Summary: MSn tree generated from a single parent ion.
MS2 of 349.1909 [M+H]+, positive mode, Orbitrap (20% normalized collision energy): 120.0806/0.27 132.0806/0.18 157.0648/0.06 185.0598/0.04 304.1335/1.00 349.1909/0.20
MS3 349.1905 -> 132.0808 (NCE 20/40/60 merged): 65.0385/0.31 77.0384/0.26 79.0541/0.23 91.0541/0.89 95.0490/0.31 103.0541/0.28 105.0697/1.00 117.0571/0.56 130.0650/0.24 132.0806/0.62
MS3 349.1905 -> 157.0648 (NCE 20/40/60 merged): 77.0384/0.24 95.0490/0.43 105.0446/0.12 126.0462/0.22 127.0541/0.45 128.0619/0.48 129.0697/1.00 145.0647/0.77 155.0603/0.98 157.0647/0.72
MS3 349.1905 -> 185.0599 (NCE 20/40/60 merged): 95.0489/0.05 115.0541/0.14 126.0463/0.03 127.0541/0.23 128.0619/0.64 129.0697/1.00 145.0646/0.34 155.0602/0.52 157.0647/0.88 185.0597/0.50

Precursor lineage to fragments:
C22H25N2O2+ -(C13H15NO2)-> C9H10N+
C22H25N2O2+ -(C11H16N2O)-> C11H9O+
C22H25N2O2+ -(C10H16N2)-> C12H9O2+
Q: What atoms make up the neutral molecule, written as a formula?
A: C22H24N2O2
Q: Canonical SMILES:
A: CN(C)C(CNC(=O)COc1ccc2ccccc2c1)c1ccccc1
